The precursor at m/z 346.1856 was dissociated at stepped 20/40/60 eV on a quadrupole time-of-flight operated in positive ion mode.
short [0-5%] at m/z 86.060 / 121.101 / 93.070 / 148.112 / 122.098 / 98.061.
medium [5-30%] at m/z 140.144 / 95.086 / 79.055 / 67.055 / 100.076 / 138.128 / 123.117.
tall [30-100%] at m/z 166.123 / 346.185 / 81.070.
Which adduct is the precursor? [M+H]+
Mass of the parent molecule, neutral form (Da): 345.1776
Can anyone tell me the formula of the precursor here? C15H23F3N5O+
What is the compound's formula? C15H22F3N5O
What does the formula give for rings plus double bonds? 6
Groups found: urea; pyrrolidine; trifluoromethyl
Report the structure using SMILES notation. [nH]1c(C(C)NC(=O)N2CCC(C3CCCC3)C2)nnc1C(F)(F)F
What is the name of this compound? 3-cyclopentyl-N-{1-[5-(trifluoromethyl)-4H-1,2,4-triazol-3-yl]ethyl}pyrrolidine-1-carboxamide
